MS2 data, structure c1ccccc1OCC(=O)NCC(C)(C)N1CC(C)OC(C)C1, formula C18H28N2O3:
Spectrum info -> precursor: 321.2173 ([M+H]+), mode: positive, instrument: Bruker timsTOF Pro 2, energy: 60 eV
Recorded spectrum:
- faint [0-5%]: 116.1073 [C6H14NO+], 98.0604 [C5H8NO+], 72.0810 [C4H10N+], 70.0654 [C4H8N+]
- moderate [5-30%]: 107.0496 [C7H7O+], 98.0967 [C6H12N+], 84.0809 [C5H10N+], 79.0543 [C6H7+]
- intense [30-100%]: 77.0388 [C6H5+]
